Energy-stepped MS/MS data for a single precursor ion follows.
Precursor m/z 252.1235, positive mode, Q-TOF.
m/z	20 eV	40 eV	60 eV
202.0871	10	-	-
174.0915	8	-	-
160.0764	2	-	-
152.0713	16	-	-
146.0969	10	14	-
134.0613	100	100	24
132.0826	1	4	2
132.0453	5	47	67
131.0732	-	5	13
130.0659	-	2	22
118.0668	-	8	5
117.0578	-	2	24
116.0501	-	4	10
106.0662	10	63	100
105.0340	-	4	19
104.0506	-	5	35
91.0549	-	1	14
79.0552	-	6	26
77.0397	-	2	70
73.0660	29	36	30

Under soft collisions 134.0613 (C8H8NO+) leads; under hard collisions 106.0662 (C7H8N+) leads.
1. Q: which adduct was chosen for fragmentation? [M+H]+
2. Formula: C13H17NO4
3. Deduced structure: CCC(OC)C(=O)Nc1ccccc1CC(=O)O
4. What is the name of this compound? 2-[2-(2-methoxybutanamido)phenyl]acetic acid
